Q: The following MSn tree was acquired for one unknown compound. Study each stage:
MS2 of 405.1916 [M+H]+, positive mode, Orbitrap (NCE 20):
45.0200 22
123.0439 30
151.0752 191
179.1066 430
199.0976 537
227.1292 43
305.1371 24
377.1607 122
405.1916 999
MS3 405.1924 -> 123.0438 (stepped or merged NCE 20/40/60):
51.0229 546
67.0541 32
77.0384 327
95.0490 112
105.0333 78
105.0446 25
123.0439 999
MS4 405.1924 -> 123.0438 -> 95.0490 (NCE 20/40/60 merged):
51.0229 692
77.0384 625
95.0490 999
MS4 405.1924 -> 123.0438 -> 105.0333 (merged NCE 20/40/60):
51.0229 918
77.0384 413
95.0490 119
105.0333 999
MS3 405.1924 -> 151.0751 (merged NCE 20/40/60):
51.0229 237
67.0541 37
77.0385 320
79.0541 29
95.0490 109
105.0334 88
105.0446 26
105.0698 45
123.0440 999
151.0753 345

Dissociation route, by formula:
C23H25N4O3+ -(C14H14N4O)-> C9H11O2+
1. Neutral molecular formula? C23H24N4O3
2. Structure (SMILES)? n1oc(Cc2ccc(OCC)c(OCC)c2)nc1-c1cccc(-c2ccnn2C)c1
3. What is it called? 5-[(3,4-DIETHOXYPHENYL)METHYL]-3-[3-(1-METHYL-1H-PYRAZOL-5-YL)PHENYL]-1,2,4-OXADIAZOLE
